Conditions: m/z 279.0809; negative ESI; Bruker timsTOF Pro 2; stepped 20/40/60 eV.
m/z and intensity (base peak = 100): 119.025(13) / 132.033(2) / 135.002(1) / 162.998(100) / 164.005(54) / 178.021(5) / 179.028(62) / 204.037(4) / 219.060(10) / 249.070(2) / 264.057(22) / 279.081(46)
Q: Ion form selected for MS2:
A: [M-H]-
Q: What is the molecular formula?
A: C13H16N2O3S
Q: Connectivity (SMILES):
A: c1cc(OC)cc2[nH]c(SCC3COCOC3)nc12
Q: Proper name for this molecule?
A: 2-{[(1,3-dioxan-5-yl)methyl]sulfanyl}-6-methoxy-1H-1,3-benzodiazole
